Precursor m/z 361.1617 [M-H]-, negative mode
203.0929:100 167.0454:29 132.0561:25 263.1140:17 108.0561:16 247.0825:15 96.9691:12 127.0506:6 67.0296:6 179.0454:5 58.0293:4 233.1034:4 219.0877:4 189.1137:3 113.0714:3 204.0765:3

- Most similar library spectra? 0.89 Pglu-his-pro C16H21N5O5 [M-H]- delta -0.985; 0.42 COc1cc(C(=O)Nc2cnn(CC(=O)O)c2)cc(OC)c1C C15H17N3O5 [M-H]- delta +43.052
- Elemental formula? C16H22N6O4
- Proposed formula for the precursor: C16H21N6O4-
- Assigned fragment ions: 263.1140 C12H15N4O3-; 247.0825 C11H11N4O3-; 203.0929 C10H11N4O-; 167.0454 C7H7N2O3-; 132.0561 C7H6N3-; 127.0506 C5H7N2O2-; 108.0561 C5H6N3-; 67.0296 C3H3N2-
- Neutral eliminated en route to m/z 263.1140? C4H6N2O
- State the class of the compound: Carboxylic acids and derivatives / Amino acids, peptides, and analogues
- NP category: Amino acids and Peptides; Small peptides; Tripeptides
- Structure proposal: [nH]1cncc1CC(NC(=O)C1CCC(=O)N1)C(=O)N1CCCC1C(N)=O
- Assigned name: protirelin
- Known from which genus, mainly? Homo
- Instrument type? Orbitrap ID-X
- Collision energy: NCE 30%
